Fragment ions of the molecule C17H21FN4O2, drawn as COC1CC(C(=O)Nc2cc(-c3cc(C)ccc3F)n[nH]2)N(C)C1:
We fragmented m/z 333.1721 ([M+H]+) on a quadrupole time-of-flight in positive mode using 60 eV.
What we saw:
{67.043, 7} (C4H5N+)
{80.051, 3}
{82.066, 100} (C5H8N+)
{114.092, 9} (C6H12NO+)
CCS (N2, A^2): 183.1
